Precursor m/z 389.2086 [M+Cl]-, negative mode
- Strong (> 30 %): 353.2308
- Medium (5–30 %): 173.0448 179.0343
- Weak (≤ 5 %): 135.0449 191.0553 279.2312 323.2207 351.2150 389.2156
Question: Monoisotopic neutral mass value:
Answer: 354.2406
Question: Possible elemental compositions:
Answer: C14H35N4O4P (-1.1 ppm), C24H34S (+3.0 ppm), C16H30N6O3 (+3.6 ppm), C20H34O5 (-4.0 ppm), C16H30F4N4 (-4.1 ppm); 12 CHNOPSFCl formulas within 5 ppm
Question: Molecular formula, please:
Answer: C20H34O5
Question: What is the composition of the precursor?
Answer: C20H34ClO5-
Question: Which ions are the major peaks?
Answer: 353.2308 C20H33O5-
Question: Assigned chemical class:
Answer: Prenol lipids / Diterpenoids
Question: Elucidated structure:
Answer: CC1CCC2(CO)C(C(=O)O)=CCCC2C1(C)CCC(CO)CCO
Question: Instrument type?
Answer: Orbitrap ID-X
Question: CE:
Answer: 30% (normalized)
